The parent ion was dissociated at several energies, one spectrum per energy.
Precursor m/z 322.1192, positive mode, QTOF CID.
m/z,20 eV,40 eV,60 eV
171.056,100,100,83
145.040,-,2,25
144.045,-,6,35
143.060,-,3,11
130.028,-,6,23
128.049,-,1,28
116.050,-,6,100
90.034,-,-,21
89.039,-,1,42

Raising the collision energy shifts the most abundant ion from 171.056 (C10H7N2O+) to 116.050 (C8H6N+).
Question: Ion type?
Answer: [M+H]+
Question: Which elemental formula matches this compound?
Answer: C18H15N3O3
Question: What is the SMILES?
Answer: Cc1ccc(C(=O)O)cc1NC(=O)c1ccccc1-n1cccn1
